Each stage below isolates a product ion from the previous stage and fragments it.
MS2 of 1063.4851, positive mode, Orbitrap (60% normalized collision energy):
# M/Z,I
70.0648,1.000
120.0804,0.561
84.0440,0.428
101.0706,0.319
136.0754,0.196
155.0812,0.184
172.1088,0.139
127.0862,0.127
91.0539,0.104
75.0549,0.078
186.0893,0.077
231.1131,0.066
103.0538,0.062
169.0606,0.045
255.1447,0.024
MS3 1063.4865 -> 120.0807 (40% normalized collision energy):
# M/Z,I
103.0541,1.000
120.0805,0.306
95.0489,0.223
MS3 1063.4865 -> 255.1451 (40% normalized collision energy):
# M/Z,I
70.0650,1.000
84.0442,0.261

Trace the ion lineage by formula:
C54H67N10O13+ -(C46H57N9O13)-> C8H10N+
Which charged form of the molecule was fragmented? [M+H]+
Top-ranked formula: C54H66N10O13
Substance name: chemerin C-terminal peptide
Enter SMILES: CC(NC(=O)C(Cc1ccccc1)NC(=O)C(CCC(N)=O)NC(=O)CNC(=O)C1CCCN1C(=O)C(Cc1ccccc1)NC(=O)C(N)Cc1ccc(O)cc1)C(=O)NC(Cc1ccccc1)C(=O)NC(CO)C(=O)O
